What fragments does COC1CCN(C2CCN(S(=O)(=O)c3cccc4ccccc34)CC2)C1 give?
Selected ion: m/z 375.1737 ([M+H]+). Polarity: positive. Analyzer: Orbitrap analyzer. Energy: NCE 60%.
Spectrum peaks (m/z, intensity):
68.049,2 70.065,12 82.065,16 83.073,3 102.091,5 103.054,3 110.096,2 127.054,5 141.070,4 143.049,11 145.065,80 155.060,100 159.026,11 191.016,33 220.043,13 232.043,4
